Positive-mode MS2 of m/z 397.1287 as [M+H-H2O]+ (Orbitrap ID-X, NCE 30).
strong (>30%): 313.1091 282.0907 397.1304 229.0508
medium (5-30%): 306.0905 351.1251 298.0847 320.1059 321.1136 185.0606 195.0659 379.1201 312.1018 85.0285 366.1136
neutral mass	414.1315
candidate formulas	C22H22O8 (+1.3 ppm), C22H21F2N2O2P (+2.7 ppm), C12H19F4N8O2P (+3.7 ppm); 101 CHNOPSFCl formulas within 5 ppm
formula	C22H22O8
fragments	351.1251 C21H19O5+; 321.1136 C20H17O4+; 320.1059 C20H16O4+; 313.1091 C18H17O5+; 306.0905 C19H14O4+; 298.0847 C17H14O5+; 282.0907 C17H14O4+; 229.0508 C13H9O4+
class	Lignans, neolignans and related compounds > Lignan lactones > Podophyllotoxins
np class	Shikimates and Phenylpropanoids / Lignans
name	(-)-epipodophyllotoxin
smiles	c1(OC)cc(C2c3cc4c(cc3C(O)C3COC(=O)C23)OCO4)cc(OC)c1OC
reported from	Sinopodophyllum hexandrum, Podophyllum peltatum, Dysosma pleiantha, Linum flavum, among others
